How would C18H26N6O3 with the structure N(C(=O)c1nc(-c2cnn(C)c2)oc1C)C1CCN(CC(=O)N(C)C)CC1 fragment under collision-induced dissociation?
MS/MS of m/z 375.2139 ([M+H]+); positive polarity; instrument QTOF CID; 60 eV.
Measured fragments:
mz_array = [93.046, 96.082, 109.041, 110.061, 120.057, 147.067, 148.052, 161.083, 162.067, 189.078, 190.062, 208.073, 259.120]
intensity_array = [5, 11, 3, 3, 99, 4, 30, 2, 53, 32, 100, 4, 12]
annotation = ["C5H5N2+", "C6H10N+", "C5H5N2O+", "C6H8NO+", "C6H6N3+", "C7H7N4+", "C7H6N3O+", "C8H9N4+", "C8H8N3O+", "C9H9N4O+", "C9H8N3O2+", "", "C13H15N4O2+"]
CCS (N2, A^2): 201.6
